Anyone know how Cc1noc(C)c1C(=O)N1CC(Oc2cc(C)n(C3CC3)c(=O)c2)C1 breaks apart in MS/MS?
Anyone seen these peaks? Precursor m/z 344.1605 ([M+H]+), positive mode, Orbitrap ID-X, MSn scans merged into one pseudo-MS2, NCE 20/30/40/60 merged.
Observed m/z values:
43.0178 40
82.0285 57
124.0390 66
137.0707 9
166.0861 23
178.0861 12
179.0814 36
344.1596 100
